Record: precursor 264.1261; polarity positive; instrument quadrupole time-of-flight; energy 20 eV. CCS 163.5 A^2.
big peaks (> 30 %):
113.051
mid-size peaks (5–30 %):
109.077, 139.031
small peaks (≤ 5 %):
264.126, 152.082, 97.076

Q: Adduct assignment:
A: [M+H]+
Q: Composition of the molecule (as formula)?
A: C12H14FN5O
Q: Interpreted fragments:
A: 139.031 C6H4FN2O+; 113.051 C5H6FN2+
Q: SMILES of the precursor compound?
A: Cc1c(CNC(=O)Nc2ccncc2F)cnn1C
Q: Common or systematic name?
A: 3-[(1,5-dimethyl-1H-pyrazol-4-yl)methyl]-1-(3-fluoropyridin-4-yl)urea
